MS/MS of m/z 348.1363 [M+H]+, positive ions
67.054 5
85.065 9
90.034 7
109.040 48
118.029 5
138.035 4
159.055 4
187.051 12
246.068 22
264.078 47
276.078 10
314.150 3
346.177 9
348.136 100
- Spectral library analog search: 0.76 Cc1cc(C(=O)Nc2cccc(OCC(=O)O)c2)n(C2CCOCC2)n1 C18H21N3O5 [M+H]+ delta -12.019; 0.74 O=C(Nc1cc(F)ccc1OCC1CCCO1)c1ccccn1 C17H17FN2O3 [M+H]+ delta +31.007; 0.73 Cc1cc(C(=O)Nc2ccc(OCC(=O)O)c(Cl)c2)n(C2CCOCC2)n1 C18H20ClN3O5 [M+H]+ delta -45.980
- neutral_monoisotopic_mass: 347.1281
- Deduce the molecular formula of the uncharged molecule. C17H18FN3O4
- Which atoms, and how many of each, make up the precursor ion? C17H19FN3O4+
- Major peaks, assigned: 264.078 C12H11FN3O3+; 246.068 C12H9FN3O2+; 109.040 C5H5N2O+
- Enter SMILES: O=C(O)c1ccc(F)c(NC(=O)c2cnn(C3CCOCC3)c2C)c1
- Instrument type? Bruker timsTOF Pro 2
- Collision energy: stepped 20/40/60 eV
- CCS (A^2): 183.0
